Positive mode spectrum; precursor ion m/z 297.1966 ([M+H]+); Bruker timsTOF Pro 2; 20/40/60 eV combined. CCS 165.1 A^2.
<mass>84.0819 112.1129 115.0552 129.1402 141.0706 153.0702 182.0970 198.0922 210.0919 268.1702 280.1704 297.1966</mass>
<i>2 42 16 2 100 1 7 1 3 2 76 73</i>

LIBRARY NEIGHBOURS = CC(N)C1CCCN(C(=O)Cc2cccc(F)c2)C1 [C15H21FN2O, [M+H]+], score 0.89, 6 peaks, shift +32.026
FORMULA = C19H24N2O
FRAGMENTS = 280.1704 C19H22NO+; 182.0970 C13H12N+; 141.0706 C11H9+; 112.1129 C7H14N+
SMILES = CC(N)C1CCCN(C(=O)Cc2cccc3ccccc23)C1
